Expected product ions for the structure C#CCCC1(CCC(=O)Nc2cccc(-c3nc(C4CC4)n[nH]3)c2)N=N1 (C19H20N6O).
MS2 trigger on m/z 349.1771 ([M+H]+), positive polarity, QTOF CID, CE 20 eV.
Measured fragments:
strong (>30%): 321.1718 [C19H21N4O+] 227.0933 [C12H11N4O+] 201.1140 [C11H13N4+] 199.0983 [C11H11N4+] 184.0875 [C11H10N3+]
medium (5-30%): 279.1612 [C17H19N4+] 225.1145 [C13H13N4+] 95.0862 [C7H11+]
Ion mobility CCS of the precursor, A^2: 187.8
